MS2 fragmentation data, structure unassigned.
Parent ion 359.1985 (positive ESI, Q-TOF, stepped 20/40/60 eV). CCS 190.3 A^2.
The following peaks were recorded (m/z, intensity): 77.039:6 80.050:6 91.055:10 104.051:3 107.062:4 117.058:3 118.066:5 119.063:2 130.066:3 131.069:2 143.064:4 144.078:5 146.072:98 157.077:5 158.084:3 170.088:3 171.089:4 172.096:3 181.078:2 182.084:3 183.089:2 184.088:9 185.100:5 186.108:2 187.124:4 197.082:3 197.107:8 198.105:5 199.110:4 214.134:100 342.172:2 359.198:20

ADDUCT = [M+H]+
NEUTRAL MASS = 358.1906
PRECURSOR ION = C21H23N6+
DIAGNOSTIC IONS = 77.039 = phenyl
FORMULA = C21H22N6
RDBE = 14
SMILES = CCc1c(NCc2nncn2-c2ccccc2)cnn1-c1ccccc1C
